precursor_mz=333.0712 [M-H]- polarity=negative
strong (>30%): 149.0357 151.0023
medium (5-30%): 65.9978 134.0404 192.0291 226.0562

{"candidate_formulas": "C16H15FN2O3S (-0.8 ppm), C17H8F2N6 (+1.9 ppm), C13H16F2N2O4S (-4.2 ppm), C11H12F6N2O3 (+9.8 ppm); 101 CHNOPSFCl formulas within 10 ppm", "formula": "C16H15FN2O3S", "fragments": "192.0291 C10H7FNS-; 65.9978 C3NO-", "smiles": "COC(=O)C1(NC(=O)Cc2nc(-c3ccc(F)cc3)cs2)CC1", "instrument": "Bruker timsTOF Pro 2", "collision_energy": "60 eV", "ccs": "178.8"}
